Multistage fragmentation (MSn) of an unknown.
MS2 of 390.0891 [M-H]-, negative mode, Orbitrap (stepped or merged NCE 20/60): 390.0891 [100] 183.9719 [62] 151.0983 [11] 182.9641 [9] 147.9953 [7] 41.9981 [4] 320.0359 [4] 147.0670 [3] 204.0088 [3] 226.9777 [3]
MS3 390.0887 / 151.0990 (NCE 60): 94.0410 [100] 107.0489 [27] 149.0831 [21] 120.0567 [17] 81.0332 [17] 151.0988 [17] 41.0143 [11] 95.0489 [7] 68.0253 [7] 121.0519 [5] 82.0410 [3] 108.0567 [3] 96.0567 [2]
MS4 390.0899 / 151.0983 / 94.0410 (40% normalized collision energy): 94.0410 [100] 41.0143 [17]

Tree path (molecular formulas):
C18H18Cl2N5O-, minus C11H7Cl2NO gives C7H11N4-, minus C3H7N gives C4H4N3-
FORMULA: C18H19Cl2N5O
SMILES: CCn1cnnc1C1CCN(C(=O)c2cc3c(Cl)c(Cl)ccc3[nH]2)CC1
